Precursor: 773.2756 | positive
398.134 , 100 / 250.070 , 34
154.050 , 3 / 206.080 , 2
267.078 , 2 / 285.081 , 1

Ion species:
[2M+Na]+
Which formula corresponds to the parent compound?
C18H21N3O6
Output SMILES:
COc1ccc(-c2noc(CCCC(=O)N3CCOC(C(=O)O)C3)n2)cc1
Instrument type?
Bruker timsTOF Pro 2
CE:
60 eV
CCS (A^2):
255.7
